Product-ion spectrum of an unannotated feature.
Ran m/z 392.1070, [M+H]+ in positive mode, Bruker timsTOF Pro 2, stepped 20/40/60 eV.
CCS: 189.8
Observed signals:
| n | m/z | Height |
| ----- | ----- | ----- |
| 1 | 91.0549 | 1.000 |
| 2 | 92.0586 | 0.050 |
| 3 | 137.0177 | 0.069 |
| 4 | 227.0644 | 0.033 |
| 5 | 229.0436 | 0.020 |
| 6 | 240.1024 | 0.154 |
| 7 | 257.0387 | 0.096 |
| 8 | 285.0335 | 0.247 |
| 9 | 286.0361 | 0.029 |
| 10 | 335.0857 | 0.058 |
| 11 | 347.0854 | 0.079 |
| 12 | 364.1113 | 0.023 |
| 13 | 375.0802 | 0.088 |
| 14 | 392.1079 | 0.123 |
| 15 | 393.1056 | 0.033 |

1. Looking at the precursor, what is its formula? C21H18N3O3S+
2. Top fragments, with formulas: 375.0802 C21H15N2O3S+, 285.0335 C14H9N2O3S+, 240.1024 C15H14NO2+, 137.0177 C6H5N2S+, 91.0549 C7H7+
3. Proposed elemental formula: C21H17N3O3S
4. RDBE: 15
5. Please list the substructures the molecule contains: amide, benzene ring, thiophene
6. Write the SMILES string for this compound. O=C(NCc1ccccc1)c1cccc(OCc2nc(-c3ccsc3)no2)c1
